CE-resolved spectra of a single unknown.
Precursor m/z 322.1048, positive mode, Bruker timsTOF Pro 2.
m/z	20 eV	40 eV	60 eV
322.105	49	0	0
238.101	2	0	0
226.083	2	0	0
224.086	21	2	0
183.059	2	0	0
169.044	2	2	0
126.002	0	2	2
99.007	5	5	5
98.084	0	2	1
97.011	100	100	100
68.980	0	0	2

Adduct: [M+H]+
Formula: C15H19N3OS2
Smiles: C(=O)(c1csc(C)n1)N1CCCN(Cc2cccs2)CC1
